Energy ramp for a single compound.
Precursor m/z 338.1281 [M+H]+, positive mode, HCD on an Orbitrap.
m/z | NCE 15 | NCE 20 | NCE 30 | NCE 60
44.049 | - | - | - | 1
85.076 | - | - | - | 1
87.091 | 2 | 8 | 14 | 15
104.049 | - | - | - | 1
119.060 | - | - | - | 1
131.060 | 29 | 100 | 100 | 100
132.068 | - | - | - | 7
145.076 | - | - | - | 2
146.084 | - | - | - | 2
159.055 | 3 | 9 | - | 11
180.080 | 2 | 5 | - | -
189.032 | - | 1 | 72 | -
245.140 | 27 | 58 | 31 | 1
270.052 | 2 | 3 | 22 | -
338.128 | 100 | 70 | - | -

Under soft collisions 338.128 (C14H20N5O3S+) leads; under hard collisions 131.060 (C8H7N2+) leads.
Product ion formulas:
245.140 C13H17N4O+; 189.032 C6H9N2O3S+; 159.055 C9H7N2O+; 131.060 C8H7N2+; 87.091 C4H11N2+
MolecularFormula:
C14H19N5O3S
Output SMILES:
CNS(=O)(=O)N1CCN(C(=O)Cc2c[nH]c3ncccc23)CC1
